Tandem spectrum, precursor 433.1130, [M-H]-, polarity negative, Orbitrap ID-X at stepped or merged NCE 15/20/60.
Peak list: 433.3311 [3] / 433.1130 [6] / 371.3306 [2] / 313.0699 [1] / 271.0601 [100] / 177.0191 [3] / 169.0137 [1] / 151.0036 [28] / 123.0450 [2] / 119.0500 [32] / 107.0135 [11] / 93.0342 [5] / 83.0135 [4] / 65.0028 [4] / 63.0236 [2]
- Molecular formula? C21H22O10
- What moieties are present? ketone, phenol, alcohol, glycoside, benzene ring
- 2D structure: O=C1CC(c2ccc(O)cc2)Oc2cc(OC3OC(CO)C(O)C(O)C3O)cc(O)c21
- Compound: Prunin
